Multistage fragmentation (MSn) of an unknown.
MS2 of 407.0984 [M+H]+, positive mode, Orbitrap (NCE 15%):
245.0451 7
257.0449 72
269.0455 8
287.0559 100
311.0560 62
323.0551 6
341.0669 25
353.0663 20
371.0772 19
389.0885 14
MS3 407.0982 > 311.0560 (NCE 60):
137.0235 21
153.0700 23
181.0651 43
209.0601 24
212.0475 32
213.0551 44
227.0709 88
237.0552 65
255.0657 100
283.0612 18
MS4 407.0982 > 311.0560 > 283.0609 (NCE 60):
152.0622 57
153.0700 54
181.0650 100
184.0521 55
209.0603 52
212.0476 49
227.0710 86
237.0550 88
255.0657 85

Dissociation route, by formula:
C19H19O10+ -(C2H8O4)-> C17H11O6+ -(CO)-> C16H11O5+
1. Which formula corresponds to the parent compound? C19H18O10
2. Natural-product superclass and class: Shikimates and Phenylpropanoids; Xanthones
3. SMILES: O=c1c2cc(O)ccc2oc2c(C3OC(CO)C(O)C(O)C3O)c(O)cc(O)c12
4. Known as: Lancerin
